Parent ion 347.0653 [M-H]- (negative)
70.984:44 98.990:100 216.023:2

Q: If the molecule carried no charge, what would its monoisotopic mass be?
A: 348.0715
Q: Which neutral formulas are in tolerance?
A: C12H15ClF2N6S (-2.8 ppm), C15H16N4O2S2 (+3.2 ppm), C9H16ClF3N6OS (-6.1 ppm), C14H15F3N2O3S (-8.5 ppm); 118 CHNOPSFCl formulas within 10 ppm
Q: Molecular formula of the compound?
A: C15H16N4O2S2
Q: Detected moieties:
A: methoxy; thioether; benzene ring; thiazole
Q: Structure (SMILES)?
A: CCOc1ccc(-c2nc(CSc3nnc[nH]3)cs2)cc1OC
Q: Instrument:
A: Bruker timsTOF Pro 2
Q: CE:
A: 60 eV
Q: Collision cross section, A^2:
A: 192.6
